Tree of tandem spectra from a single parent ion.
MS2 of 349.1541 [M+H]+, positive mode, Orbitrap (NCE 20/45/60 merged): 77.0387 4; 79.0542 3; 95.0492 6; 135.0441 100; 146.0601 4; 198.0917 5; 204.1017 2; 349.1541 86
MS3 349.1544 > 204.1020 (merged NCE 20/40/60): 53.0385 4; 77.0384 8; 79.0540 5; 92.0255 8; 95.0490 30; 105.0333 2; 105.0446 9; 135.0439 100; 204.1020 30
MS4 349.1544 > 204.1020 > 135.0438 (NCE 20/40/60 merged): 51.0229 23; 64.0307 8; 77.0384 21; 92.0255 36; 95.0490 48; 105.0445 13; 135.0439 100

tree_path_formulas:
C21H21N2O3+ -(C9H7NO)-> C12H14NO2+ -(C4H7N)-> C8H7O2+
Molecular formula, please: C21H20N2O3. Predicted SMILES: C(=O)(c1ccccc1OC)N1CCC(Oc2cccc3cccnc23)C1.
